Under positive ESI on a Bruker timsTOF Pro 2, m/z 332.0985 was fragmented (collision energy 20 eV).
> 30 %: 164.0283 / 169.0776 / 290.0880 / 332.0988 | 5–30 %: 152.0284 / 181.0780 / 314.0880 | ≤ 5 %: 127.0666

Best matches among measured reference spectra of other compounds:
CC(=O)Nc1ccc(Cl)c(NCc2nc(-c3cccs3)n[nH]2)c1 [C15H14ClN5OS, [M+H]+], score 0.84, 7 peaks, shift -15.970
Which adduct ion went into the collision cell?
[M+H]+
Formula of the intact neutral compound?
C15H14FN5OS
Which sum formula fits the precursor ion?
C15H15FN5OS+
Which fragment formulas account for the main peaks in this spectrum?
314.0880 C15H13FN5S+, 290.0880 C13H13FN5S+, 181.0780 C9H10FN2O+, 169.0776 C8H10FN2O+
Determine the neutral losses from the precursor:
H2O (water) to 314.0880; C2H2O (ketene) to 290.0880
Which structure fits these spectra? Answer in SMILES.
CC(=O)Nc1ccc(F)c(NCc2nc(-c3cccs3)n[nH]2)c1
